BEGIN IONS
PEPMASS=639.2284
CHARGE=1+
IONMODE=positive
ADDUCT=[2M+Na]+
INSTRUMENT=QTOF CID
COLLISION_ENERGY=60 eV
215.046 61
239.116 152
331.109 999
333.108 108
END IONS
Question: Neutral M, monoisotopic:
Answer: 308.1195
Question: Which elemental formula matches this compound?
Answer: C15H20N2O3S
Question: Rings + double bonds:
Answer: 7
Question: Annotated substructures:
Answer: amide, sulfonamide, benzene ring
Question: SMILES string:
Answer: CN(C(=O)CN1CCCS1(=O)=O)C1CCc2ccccc21
